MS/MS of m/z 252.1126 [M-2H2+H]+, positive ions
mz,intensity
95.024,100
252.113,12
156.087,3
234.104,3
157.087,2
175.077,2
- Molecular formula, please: C15H17N3O
- Precursor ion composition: C15H14N3O+
- Sum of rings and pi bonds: 9
- Putative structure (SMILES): CC1CCCN(C(=O)c2cc[nH]n2)c2ccccc21
- Instrument: Bruker timsTOF Pro 2
- CE: stepped 20/40/60 eV
- CCS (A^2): 156.8
